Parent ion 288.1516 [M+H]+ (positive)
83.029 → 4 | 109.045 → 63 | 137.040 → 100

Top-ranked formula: C16H18FN3O
Deduce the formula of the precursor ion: C16H19FN3O+
Peaks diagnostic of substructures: 109.045 = fluorobenzyl
SMILES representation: Cc1ccc(F)cc1C(=O)N1CCCC(c2ccn[nH]2)C1
MS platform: Bruker timsTOF Pro 2
Energy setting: 40 eV
CCS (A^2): 163.5
